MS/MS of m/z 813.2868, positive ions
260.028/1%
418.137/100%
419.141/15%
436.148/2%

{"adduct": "[2M+Na]+", "formula": "C19H23F2N3O2S", "name": "1-{[4-(difluoromethyl)-1,3-dimethyl-1H-pyrazol-5-yl]sulfonyl}-4-(4-ethylphenyl)-1,2,3,6-tetrahydropyridine", "smiles": "CCc1ccc(C2=CCN(S(=O)(=O)c3c(C(F)F)c(C)nn3C)CC2)cc1", "instrument": "Bruker timsTOF Pro 2", "collision_energy": "stepped 20/40/60 eV", "ccs": "277.5"}
